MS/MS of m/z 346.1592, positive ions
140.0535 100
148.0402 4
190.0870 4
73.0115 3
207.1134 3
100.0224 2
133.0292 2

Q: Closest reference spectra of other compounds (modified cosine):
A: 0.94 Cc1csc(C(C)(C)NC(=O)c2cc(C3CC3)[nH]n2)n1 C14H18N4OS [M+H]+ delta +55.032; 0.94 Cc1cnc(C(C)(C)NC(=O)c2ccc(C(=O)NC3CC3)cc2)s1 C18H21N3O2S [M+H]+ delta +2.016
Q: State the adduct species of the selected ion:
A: [M+H]+
Q: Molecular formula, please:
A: C18H23N3O2S
Q: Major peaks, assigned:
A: 190.0870 C11H12NO2+, 148.0402 C8H6NO2+, 140.0535 C7H10NS+
Q: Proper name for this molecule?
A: N1-ethyl-N1-methyl-N3-[2-(5-methyl-1,3-thiazol-2-yl)propan-2-yl]benzene-1,3-dicarboxamide
Q: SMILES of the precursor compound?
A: CCN(C)C(=O)c1cccc(C(=O)NC(C)(C)c2ncc(C)s2)c1
Q: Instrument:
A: Bruker timsTOF Pro 2
Q: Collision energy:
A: 40 eV
Q: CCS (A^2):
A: 191.9
